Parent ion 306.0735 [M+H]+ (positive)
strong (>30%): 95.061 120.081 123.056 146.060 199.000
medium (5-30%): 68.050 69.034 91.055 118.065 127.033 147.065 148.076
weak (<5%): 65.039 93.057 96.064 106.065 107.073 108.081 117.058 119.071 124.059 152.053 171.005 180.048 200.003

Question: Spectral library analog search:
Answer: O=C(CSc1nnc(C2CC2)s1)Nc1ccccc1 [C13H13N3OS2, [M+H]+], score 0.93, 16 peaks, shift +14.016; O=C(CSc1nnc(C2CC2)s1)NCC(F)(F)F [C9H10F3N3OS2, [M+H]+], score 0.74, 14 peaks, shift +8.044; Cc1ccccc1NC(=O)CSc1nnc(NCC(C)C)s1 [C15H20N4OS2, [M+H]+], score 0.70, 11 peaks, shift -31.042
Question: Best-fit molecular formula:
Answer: C14H15N3OS2
Question: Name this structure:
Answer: 2-[(5-cyclopropyl-1,3,4-thiadiazol-2-yl)sulfanyl]-N-methyl-N-phenylacetamide
Question: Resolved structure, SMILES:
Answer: CN(C(=O)CSc1nnc(C2CC2)s1)c1ccccc1
Question: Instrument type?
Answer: Bruker timsTOF Pro 2
Question: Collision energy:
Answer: 40 eV
Question: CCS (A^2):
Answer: 168.9
